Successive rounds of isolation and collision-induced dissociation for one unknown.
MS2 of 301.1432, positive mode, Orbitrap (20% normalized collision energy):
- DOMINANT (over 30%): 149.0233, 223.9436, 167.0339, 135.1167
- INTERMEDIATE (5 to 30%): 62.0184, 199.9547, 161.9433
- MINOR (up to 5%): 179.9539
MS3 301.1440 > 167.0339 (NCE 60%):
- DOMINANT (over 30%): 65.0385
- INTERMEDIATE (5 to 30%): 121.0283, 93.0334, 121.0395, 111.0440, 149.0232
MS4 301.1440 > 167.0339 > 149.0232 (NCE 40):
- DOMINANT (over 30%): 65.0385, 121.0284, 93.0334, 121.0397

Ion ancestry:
C18H21O4+ -(C10H14)-> C8H7O4+ -(H2O)-> C8H5O3+
- How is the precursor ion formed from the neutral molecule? [M+H]+
- Proposed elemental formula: C18H20O4
- What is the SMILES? C12CCCC1C1CC2CC1OC(=O)c1ccccc1C(=O)O
